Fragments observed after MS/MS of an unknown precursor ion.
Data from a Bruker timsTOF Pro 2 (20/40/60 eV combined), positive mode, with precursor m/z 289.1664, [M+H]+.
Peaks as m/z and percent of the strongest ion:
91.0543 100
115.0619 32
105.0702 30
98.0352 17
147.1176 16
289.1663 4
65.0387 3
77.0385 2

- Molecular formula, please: C15H20N4O2
- Assigned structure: CC(C)CC(C(=O)NCc1n[nH]c(=O)[nH]1)c1ccccc1
- What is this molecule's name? 4-methyl-N-[(5-oxo-4,5-dihydro-1H-1,2,4-triazol-3-yl)methyl]-2-phenylpentanamide
